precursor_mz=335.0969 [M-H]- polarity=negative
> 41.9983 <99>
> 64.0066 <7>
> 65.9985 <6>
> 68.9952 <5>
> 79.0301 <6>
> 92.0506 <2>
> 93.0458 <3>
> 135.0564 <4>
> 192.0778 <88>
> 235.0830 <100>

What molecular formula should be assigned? C12H15F3N4O4. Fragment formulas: 235.0830 C10H11N4O3-, 192.0778 C9H10N3O2-, 65.9985 C3NO-, 64.0066 C3N2-, 41.9983 CNO-. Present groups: carbamate; pyrrolidine; pyrimidine; trifluoromethyl. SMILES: Cn1c(=O)cc(N2CCC(NC(=O)OCC(F)(F)F)C2)[nH]c1=O. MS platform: Orbitrap ID-X, MSn scans merged into one pseudo-MS2. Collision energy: stepped or merged NCE 15/20/40/60.
